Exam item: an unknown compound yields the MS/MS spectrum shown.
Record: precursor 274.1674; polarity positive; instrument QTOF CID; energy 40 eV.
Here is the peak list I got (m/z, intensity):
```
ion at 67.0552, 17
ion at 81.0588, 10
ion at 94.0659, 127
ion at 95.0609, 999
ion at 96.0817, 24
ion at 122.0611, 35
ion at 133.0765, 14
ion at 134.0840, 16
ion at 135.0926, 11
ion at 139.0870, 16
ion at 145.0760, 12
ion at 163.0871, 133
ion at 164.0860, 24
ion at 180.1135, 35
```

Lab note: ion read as [M+H]+, so M = 274.1674 - 1.0073 = 273.1601 Da.
Candidate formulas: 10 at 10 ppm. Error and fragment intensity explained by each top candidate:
C11H20FN5O2 +0.1 ppm, 88%
C12H24N3O2P -1.8 ppm, 88%
C13H24ClN3O -2.4 ppm, 82%
C14H19N5O +4.3 ppm, 98%
C11H23N5OS -8.1 ppm, 89%
C14H19N5O is favoured by the fragmentation data (+4.3 ppm; RDBE 8).
Taking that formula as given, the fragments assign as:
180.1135 C9H14N3O+, loss of C5H6N2
163.0871 C9H11N2O+, loss of C5H9N3
95.0609 C5H7N2+, loss of C9H13N3O
Putative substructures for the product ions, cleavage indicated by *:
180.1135 *NC(=O)c1cnc(C)nc1C(C)C
163.0871 *C(=O)c1cnc(C)nc1C(C)C
95.0609 *Cc1cnn(C)c1
We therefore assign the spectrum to Cn1cc(CNC(=O)c2cnc(C)nc2C(C)C)cn1, a compound of formula C14H19N5O.
